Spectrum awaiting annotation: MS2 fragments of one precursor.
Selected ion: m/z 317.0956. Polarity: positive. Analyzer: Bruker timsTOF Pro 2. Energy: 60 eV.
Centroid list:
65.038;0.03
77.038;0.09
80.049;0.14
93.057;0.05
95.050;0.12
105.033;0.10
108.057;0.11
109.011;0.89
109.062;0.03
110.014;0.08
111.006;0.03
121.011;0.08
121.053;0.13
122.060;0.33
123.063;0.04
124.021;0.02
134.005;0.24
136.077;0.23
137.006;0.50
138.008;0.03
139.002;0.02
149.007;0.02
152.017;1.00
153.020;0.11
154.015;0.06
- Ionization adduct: [M+H]+
- Determine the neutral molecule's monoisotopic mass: 316.0882
- State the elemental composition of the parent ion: C16H17N2O3S+
- Write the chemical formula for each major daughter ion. 152.017 C7H6NOS+; 137.006 C7H5OS+; 134.005 C7H4NS+; 122.060 C7H8NO+; 109.011 C6H5S+
- Assignment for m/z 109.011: C6H5S+
- Neutral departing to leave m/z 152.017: C9H11NO2
- Telltale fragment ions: 105.033 = benzoyl, 77.038 = phenyl
- Assigned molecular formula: C16H16N2O3S
- What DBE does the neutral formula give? 10
- Moieties: amide, methoxy, thioether, benzene ring
- Annotated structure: COc1ccc(NC(=O)c2ccccc2SCC(N)=O)cc1
- Name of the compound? 2-[(carbamoylmethyl)sulfanyl]-N-(4-methoxyphenyl)benzamide
